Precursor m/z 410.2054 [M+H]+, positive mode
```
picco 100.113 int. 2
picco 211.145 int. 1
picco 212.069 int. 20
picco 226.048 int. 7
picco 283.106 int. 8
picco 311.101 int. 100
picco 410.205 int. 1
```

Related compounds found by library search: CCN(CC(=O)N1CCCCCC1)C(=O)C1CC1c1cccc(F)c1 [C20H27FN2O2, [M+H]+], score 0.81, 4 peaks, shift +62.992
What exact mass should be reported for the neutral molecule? 409.1977
Neutral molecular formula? C21H26F3N3O2
Which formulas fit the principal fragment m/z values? 311.101 C15H14F3N2O2+; 283.106 C14H14F3N2O+; 226.048 C11H7F3NO+
Resolved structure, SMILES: CCN(CC(=O)N1CCCCCC1)C(=O)c1cc2cc(C(F)(F)F)ccc2n1C
Compound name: N-[2-(azepan-1-yl)-2-oxoethyl]-N-ethyl-1-methyl-5-(trifluoromethyl)-1H-indole-2-carboxamide
Instrument: Bruker timsTOF Pro 2
CE: 20 eV
CCS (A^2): 201.5
